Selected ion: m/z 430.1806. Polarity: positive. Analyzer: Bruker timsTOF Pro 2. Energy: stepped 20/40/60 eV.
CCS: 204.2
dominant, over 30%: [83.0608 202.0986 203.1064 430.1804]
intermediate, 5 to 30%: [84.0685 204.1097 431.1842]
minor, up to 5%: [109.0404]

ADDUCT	[M+H]+
PRECURSOR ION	C22H28N3O4S+
FORMULA	C22H27N3O4S
RDBE	11
SMILES	COc1cc(C)c(C(C)C)cc1S(=O)(=O)Nc1c(C)n(C)n(-c2ccccc2)c1=O
